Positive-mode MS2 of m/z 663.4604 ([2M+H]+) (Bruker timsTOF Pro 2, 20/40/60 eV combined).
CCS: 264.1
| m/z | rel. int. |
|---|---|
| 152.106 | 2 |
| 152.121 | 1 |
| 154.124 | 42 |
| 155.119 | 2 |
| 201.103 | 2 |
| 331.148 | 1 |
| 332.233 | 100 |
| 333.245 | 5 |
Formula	C19H29N3O2
Fragments	332.233 C19H30N3O2+, 154.124 C9H16NO+
Groups	amide, tertiary amine, benzene ring, morpholine
Smiles	CN(C)Cc1cccc(NC(=O)C2COCCN2CC2CCC2)c1
